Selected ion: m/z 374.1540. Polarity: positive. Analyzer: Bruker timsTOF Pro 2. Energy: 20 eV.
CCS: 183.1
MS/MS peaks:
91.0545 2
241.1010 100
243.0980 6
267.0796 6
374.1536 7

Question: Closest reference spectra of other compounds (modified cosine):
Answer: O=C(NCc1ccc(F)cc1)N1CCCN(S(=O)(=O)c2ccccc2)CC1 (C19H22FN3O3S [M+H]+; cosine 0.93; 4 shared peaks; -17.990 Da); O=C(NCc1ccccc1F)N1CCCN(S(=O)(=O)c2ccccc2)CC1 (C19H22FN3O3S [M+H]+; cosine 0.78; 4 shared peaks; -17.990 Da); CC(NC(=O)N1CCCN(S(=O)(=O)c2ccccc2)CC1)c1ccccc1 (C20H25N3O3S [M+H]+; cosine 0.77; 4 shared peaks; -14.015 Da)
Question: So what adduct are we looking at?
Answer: [M+H]+
Question: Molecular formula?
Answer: C19H23N3O3S
Question: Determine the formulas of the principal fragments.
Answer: 267.0796 C12H15N2O3S+
Question: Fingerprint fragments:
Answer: 91.0545 = benzyl/tropylium
Question: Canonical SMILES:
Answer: O=C(NCc1ccccc1)N1CCCN(S(=O)(=O)c2ccccc2)CC1
Question: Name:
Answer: 4-(benzenesulfonyl)-N-benzyl-1,4-diazepane-1-carboxamide
